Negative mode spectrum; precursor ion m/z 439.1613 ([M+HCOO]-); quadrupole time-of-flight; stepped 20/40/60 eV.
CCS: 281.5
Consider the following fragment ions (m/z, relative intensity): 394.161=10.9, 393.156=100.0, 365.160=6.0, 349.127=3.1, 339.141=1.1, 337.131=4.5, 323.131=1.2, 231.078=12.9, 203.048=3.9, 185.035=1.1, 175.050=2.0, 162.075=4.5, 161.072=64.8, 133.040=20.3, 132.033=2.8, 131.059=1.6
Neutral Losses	CH2O2 (formic acid from the adduct) to 393.156
Formula	C21H22N4O4
Smiles	CCn1c(=O)n(CCC(=O)Nc2ccc3c(c2)NC(=O)C(C)O3)c2ccccc21
